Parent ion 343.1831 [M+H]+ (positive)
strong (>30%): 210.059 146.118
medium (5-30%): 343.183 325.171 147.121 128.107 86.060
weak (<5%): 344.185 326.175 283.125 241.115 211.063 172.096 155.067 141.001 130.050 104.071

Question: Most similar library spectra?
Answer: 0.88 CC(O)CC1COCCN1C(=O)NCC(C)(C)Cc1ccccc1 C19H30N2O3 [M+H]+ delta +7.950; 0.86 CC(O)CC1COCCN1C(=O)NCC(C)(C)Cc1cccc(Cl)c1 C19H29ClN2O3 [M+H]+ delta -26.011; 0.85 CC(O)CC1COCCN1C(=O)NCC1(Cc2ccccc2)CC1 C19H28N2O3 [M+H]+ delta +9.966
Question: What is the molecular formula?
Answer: C17H24F2N2O3
Question: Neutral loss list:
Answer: H2O (water) to 325.171
Question: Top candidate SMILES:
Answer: CC(O)CC1COCCN1C(=O)NCC(C)c1ccc(F)cc1F
Question: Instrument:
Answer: Bruker timsTOF Pro 2
Question: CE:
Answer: 20 eV
Question: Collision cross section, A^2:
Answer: 173.6
